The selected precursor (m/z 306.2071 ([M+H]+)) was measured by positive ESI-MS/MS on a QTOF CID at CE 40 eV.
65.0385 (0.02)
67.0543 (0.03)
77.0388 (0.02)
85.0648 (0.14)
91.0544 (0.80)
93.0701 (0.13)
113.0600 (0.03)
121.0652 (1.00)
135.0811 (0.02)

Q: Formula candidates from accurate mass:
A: C15H28FNO4 (-1.4 ppm), C18H27NO3 (+2.4 ppm), C11H24FN7O2 (+7.4 ppm), C13H25F2N5O (-9.5 ppm); 10 CHNOPSFCl formulas within 10 ppm
Q: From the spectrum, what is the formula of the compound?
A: C18H27NO3
Q: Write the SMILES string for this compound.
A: COc1ccccc1CC(NC(=O)C1CCOCC1)C(C)C
